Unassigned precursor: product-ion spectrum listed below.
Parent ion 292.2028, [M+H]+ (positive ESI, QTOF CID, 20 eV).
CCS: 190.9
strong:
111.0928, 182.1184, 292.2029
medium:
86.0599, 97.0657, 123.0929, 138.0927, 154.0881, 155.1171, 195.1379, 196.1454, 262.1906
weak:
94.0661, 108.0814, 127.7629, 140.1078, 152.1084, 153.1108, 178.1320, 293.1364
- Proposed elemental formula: C16H25N3O2
- What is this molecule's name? (2R,3S)-N-[(5,6-dihydro-2H-pyran-3-yl)methyl]-2-(1,3,5-trimethyl-1H-pyrazol-4-yl)oxolan-3-amine
- In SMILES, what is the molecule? Cc1nn(C)c(C)c1C1OCCC1NCC1=CCCOC1
